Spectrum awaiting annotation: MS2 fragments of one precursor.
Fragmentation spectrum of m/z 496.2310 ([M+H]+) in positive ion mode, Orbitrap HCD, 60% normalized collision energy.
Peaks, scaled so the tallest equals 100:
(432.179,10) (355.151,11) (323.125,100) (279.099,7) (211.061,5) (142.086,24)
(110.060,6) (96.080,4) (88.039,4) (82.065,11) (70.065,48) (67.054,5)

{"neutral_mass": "495.2230", "precursor_ion": "C24H30N7O5+", "fragments": "355.151 C17H19N6O3+, 323.125 C16H15N6O2+, 142.086 C7H12NO2+, 82.065 C5H8N+, 70.065 C4H8N+", "formula": "C24H29N7O5", "rdbe": "14", "class": "Phenylcarbamic acid esters", "groups": "methoxy; aniline nitrogen; carbamate; benzene ring; piperidine; morpholine; pyrazole", "smiles": "COC(=O)Nc1ccc(-c2nc(N3CCOCC3)c3cnn(C4CCN(C(=O)OC)CC4)c3n2)cc1"}
